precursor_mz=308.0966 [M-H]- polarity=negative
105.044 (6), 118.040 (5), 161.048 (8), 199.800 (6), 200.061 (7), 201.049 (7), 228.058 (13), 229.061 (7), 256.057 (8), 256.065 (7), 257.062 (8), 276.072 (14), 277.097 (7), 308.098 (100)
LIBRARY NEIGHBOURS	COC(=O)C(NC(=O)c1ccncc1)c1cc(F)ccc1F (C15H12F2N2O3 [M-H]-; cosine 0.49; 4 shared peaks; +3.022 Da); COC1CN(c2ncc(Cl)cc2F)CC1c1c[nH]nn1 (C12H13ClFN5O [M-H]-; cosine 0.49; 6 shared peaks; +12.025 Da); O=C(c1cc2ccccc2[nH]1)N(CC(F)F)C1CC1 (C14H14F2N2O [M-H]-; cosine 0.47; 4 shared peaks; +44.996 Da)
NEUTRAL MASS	309.1037
FORMULA	C13H13F2N5O2
FRAGMENTS	277.097 C12H12FN5O2-; 276.072 C12H8F2N5O-; 201.049 C8H7F2N2O2-
GROUPS	amide; methoxy; pyridine; pyrrolidine; aryl fluoride
SMILES	COC1CN(C(=O)c2ncc(F)cc2F)CC1c1c[nH]nn1
INSTRUMENT	Bruker timsTOF Pro 2
COLLISION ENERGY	20 eV
CCS	179.2
